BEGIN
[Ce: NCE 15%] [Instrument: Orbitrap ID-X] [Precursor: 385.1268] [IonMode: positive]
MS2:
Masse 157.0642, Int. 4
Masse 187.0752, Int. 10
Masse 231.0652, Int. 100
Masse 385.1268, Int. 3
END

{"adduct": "[M+H]+", "neutral_mass": "384.1209", "formula": "C21H20O7", "class": "Lignans, neolignans and related compounds / Lignan lactones", "np_class": "Shikimates and Phenylpropanoids > Lignans > Arylnaphthalene and aryltetralin lignans", "name": "4'-Demethyldeoxypodophyllotoxin", "smiles": "COc1cc(C2c3cc4c(cc3CC3COC(=O)C32)OCO4)cc(OC)c1O", "reported_from": "Sinopodophyllum hexandrum, Dysosma versipellis, Condea verticillata"}
